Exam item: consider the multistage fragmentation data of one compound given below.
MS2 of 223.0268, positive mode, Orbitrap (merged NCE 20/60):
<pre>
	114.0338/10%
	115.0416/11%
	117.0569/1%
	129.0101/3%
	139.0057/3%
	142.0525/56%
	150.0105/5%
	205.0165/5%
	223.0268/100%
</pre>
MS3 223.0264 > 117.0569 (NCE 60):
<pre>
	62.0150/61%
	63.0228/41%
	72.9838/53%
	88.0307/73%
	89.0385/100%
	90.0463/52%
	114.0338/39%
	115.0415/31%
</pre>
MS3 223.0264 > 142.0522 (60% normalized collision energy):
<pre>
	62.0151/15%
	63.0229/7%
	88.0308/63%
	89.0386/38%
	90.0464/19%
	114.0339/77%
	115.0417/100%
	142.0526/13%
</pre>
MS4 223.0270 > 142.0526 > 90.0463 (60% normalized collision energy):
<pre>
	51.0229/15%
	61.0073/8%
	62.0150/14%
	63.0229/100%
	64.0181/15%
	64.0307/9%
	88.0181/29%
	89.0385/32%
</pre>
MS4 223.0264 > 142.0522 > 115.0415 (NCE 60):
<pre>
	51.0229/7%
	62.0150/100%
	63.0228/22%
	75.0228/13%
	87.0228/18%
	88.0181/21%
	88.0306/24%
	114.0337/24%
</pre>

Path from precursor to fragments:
C10H8ClN2O2+ -(CH2ClO2)-> C9H6N2+ -(C2N2)-> C7H6+
C10H8ClN2O2+ -(CH2ClO2)-> C9H6N2+ -(CHN)-> C8H5N+
- Anyone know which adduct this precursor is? [M+H]+
- What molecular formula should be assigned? C10H7ClN2O2
- Identify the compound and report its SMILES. O=C(O)c1ccn(-c2ccccc2Cl)n1
